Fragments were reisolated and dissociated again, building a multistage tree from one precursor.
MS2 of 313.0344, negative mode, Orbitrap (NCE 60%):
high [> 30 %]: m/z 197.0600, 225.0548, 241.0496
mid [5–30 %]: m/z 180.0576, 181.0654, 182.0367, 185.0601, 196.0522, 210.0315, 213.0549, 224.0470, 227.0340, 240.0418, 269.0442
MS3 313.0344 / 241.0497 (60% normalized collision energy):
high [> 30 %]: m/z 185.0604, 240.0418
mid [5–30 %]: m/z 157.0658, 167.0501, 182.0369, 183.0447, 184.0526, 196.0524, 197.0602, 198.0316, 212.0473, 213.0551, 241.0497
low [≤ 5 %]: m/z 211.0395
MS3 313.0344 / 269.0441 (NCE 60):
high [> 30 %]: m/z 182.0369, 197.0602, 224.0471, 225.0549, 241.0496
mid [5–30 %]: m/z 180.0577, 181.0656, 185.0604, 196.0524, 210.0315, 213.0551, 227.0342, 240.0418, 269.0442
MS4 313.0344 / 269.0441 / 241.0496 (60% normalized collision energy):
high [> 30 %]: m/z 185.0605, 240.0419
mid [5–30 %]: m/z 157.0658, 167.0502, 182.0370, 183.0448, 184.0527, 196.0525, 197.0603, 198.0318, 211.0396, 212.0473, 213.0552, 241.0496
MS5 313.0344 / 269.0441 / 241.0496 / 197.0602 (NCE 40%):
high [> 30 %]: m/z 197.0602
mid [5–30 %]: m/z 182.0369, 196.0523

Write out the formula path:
C16H9O7-, minus C2O3 gives C14H9O4-
C16H9O7-, minus CO2 gives C15H9O5-, minus CO gives C14H9O4-, minus CO2 gives C13H9O2-
Which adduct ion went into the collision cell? [M-H]-. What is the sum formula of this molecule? C16H10O7. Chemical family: Benzenoids > Anthracenes > Anthracenecarboxylic acids and derivatives. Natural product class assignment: Polyketides > Polycyclic aromatic polyketides. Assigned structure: Cc1cc2c(c(O)c1C(=O)O)C(=O)c1c(O)cc(O)cc1C2=O. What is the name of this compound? Endocrocin.
